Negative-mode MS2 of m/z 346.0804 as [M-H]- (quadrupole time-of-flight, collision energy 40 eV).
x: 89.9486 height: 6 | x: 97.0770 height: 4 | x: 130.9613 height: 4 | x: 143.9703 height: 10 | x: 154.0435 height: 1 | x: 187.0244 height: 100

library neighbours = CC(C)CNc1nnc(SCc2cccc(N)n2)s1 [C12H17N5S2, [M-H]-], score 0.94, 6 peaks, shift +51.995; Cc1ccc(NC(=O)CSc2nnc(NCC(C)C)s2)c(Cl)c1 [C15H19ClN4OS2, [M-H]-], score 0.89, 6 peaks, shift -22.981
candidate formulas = C9H16F3N5O4S (+0.5 ppm), C15H17N5OS2 (+0.6 ppm), C12H24ClFNO3PS (-3.0 ppm), C13H27Cl2NOS2 (-9.9 ppm); 86 CHNOPSFCl formulas within 10 ppm
formula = C15H17N5OS2
precursor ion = C15H16N5OS2-
smiles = CC(C)CNc1nnc(SCc2nnc(-c3ccccc3)o2)s1
name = N-(2-methylpropyl)-5-{[(5-phenyl-1,3,4-oxadiazol-2-yl)methyl]sulfanyl}-1,3,4-thiadiazol-2-amine
